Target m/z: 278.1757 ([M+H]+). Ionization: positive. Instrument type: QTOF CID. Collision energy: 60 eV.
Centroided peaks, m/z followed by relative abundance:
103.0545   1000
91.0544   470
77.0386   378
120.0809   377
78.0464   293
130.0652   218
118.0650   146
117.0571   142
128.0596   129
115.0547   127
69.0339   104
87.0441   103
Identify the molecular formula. C16H23NO3
Chemical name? 4-(5,5-dimethyl-2-phenylmorpholin-4-yl)butanoic acid
Translate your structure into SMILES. CC1(C)COC(c2ccccc2)CN1CCCC(=O)O
